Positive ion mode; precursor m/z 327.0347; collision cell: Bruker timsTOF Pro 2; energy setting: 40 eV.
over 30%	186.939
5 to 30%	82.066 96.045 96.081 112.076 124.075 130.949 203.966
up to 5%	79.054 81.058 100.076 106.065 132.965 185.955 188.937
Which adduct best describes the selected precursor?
[M+H]+
Enter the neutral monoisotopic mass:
326.0266
Based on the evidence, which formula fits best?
C13H15BrN2O3
Assign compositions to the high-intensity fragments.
203.966 C6H7BrNO2+; 186.939 C6H4BrO2+; 130.949 C4H4Br+; 124.075 C7H10NO+; 112.076 C6H10NO+; 96.081 C6H10N+; 96.045 C5H6NO+; 82.066 C5H8N+
Calc. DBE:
7
What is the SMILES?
CCc1noc(C)c1CNC(=O)c1cc(C)c(Br)o1
Compound:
5-bromo-N-[(3-ethyl-5-methyl-1,2-oxazol-4-yl)methyl]-4-methylfuran-2-carboxamide
